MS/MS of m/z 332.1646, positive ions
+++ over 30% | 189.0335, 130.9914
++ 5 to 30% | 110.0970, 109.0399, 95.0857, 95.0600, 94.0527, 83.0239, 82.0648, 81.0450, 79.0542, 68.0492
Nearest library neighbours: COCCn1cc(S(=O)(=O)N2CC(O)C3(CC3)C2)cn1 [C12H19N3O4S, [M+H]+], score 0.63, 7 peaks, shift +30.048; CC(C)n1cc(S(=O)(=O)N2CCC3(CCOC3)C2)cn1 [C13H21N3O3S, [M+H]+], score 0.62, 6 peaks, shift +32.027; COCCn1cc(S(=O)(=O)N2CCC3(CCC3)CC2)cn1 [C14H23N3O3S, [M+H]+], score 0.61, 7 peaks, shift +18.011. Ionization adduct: [M+H]+. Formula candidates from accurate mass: C14H25N3O4S (+2.3 ppm), C16H27Cl2N3 (-2.7 ppm), C12H27FNO6P (+4.0 ppm), C16H26ClNO4 (+6.9 ppm); 43 CHNOPSFCl formulas within 10 ppm. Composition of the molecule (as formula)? C14H25N3O4S. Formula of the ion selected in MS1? C14H26N3O4S+. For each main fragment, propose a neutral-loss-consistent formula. 130.9914 C3H3N2O2S+, 110.0970 C7H12N+, 109.0399 C5H5N2O+, 95.0600 C5H7N2+, 94.0527 C5H6N2+, 82.0648 C5H8N+, 81.0450 C4H5N2+, 68.0492 C4H6N+. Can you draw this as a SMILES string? n1cc(S(=O)(=O)N2CCC(O)CC(C)(C)C2)cn1CCOC. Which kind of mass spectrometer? Bruker timsTOF Pro 2. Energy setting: 60 eV. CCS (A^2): 172.0.
